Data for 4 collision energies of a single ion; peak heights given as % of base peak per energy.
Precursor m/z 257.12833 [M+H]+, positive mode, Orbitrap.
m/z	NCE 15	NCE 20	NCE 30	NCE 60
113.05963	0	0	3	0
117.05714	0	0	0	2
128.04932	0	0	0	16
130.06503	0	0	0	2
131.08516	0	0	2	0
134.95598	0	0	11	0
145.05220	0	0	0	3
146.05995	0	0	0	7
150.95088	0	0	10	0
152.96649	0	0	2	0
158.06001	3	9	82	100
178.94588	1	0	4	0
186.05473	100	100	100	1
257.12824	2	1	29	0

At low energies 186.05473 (C11H8NO2+) dominates the spectrum; 158.06001 (C10H8NO+) does so at high energies.
fragments: 186.05473 C11H8NO2+, 158.06001 C10H8NO+, 128.04932 C9H6N+
formula: C15H16N2O2
smiles: CC1CN(C(=O)COc2cccc3cccnc23)C1
